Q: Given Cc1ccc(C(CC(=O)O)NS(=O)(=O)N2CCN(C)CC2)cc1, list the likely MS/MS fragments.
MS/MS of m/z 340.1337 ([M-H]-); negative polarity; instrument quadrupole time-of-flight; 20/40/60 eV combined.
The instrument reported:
tall: 240.0335 [C10H10NO4S-]	198.0230 [C8H8NO3S-]. medium: 79.9578 [O3S-]	178.0658 [C5H12N3O2S-]	340.1347 [C15H22N3O4S-]. short: 80.9653	78.9738 [HNO2S-]	96.9600 [HO4S-]	77.9655 [NO2S-].
CCS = 180.2
